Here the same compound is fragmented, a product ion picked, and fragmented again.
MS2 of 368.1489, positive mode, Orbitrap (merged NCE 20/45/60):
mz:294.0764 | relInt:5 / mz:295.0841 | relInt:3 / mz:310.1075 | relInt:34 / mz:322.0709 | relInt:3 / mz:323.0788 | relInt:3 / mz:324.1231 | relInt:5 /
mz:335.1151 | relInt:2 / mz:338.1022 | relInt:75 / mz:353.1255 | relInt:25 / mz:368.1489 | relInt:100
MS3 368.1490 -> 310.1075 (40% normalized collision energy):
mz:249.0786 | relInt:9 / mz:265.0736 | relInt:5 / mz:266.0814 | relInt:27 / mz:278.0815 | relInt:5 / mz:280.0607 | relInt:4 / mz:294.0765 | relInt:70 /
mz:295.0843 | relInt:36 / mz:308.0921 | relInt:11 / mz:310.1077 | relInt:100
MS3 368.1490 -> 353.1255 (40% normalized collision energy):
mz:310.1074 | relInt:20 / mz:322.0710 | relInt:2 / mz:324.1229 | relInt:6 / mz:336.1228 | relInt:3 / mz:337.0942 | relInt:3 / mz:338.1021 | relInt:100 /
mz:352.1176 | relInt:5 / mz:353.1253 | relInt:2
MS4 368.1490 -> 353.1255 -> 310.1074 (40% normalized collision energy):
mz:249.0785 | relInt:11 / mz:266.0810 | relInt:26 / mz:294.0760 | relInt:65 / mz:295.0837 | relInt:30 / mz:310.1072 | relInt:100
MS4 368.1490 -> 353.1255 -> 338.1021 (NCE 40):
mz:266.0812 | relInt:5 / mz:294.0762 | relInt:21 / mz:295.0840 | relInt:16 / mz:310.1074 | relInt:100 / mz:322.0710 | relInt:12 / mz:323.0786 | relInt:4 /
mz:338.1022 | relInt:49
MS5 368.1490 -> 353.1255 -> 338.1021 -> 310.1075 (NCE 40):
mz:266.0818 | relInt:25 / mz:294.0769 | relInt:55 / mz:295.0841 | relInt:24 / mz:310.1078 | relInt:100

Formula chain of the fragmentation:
C21H22NO5+ -(C3H6O)-> C18H16NO4+
C21H22NO5+ -(CH3)-> C20H19NO5+ -(C2H3O)-> C18H16NO4+
C21H22NO5+ -(CH3)-> C20H19NO5+ -(CH3)-> C19H16NO5+ -(CO)-> C18H16NO4+
1. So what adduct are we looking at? [M+H]+
2. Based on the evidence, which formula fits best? C21H21NO5
3. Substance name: Oxypalmatine
4. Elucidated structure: COc1cc2c(cc1OC)-c1cc3ccc(OC)c(OC)c3c(=O)n1CC2
